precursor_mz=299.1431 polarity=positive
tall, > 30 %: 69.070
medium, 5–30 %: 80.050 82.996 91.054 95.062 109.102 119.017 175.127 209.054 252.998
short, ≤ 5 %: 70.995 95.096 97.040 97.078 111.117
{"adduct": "[M+H]+", "neutral_mass": "298.1351", "candidate_formulas": "C9H17F3N6O2 (-2.3 ppm), C14H22N2O3S (+2.4 ppm), C12H24F2N2S2 (+3.1 ppm), C10H21F2N4O2P (-4.0 ppm), C12H24FO5P (+4.3 ppm); 31 CHNOPSFCl formulas within 10 ppm", "formula": "C14H22N2O3S", "rdbe": "5", "smiles": "CC1CC(C)CC(c2nc(C3CCS(=O)(=O)C3)no2)C1", "instrument": "Bruker timsTOF Pro 2", "collision_energy": "60 eV", "ccs": "172.4"}
